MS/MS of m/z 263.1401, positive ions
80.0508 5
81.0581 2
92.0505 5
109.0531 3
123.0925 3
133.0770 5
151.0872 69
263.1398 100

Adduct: [M+H]+
Candidate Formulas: C7H18N8OS (+1.5 ppm), C12H23O4P (-2.2 ppm), C14H18N2O3 (+4.1 ppm), C9H19ClN6O (+7.4 ppm), C11H22N2O3S (-8.7 ppm); 13 CHNOPSFCl formulas within 10 ppm
Formula: C14H18N2O3
Precursor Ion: C14H19N2O3+
Smiles: Cc1ccc2c(n1)OCCN2C(=O)C1CCOCC1
Instrument: Bruker timsTOF Pro 2
Collision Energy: stepped 20/40/60 eV
